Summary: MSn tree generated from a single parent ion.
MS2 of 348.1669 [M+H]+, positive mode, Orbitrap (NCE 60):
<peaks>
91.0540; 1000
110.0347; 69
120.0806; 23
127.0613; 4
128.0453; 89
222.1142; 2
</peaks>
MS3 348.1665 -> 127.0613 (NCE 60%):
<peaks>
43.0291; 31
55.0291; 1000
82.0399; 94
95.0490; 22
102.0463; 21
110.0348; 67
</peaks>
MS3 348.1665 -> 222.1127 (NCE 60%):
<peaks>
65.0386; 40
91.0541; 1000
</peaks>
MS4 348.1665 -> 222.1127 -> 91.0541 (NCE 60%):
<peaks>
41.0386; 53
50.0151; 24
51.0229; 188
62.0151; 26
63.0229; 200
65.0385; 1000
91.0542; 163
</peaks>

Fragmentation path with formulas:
C16H22N5O4+ -(C12H15NO3)-> C4H7N4O+
C16H22N5O4+ -(C4H6N4O)-> C12H16NO3+ -(C5H9NO3)-> C7H7+
Molecular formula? C16H21N5O4
Structure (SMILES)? C1(n2cnc(C(N)=O)c2N)OC(CNCc2ccccc2)C(O)C1O
